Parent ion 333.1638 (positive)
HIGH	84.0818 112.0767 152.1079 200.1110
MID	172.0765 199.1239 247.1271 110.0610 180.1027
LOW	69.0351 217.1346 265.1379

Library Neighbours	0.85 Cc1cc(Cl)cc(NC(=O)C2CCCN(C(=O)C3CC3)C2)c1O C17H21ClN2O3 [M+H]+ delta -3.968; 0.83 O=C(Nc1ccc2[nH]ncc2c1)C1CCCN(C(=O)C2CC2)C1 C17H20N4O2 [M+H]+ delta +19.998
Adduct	[M+H]+
Formula	C18H24N2O2S
Diagnostic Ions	84.0818 = tetrahydropyridinium (piperidine type)
Groups	amide, thioether, benzene ring, piperidine
Smiles	O=C(C1CC1)N1CCCC(C(=O)Nc2cccc(CSC)c2)C1
Instrument	Bruker timsTOF Pro 2
Collision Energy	40 eV
Ccs	185.1
